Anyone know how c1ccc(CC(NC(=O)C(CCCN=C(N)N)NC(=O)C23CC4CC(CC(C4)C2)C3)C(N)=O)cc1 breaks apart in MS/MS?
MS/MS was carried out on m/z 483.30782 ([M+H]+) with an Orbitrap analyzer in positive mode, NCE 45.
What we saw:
70.06491  275 = C4H8N+ | 72.08052  51 | 95.06011  56 = C5H7N2+ | 97.07581  40 = C5H9N2+ | 112.08672  220 = C5H10N3+ | 113.07066  91 | 114.10236  334 = C5H12N3+ | 120.08059  281 = C8H10N+ | 130.09734  116 | 135.11673  1000 = C10H15+ | 158.09245  26 | 165.10233  171 = C9H13N2O+ | 180.13848  317 = C11H18NO+ | 258.19653  27 = C16H24N3+ | 259.18106  98 = C16H23N2O+ | 274.19239  188 | 277.19180  85 = C16H25N2O2+ | 302.18737  152 | 319.21408  143 | 483.30930  43 = C26H39N6O3+
